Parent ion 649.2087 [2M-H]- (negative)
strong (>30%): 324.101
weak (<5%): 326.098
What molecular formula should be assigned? C16H20ClNO4. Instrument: Bruker timsTOF Pro 2. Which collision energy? 20 eV. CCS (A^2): 238.8.
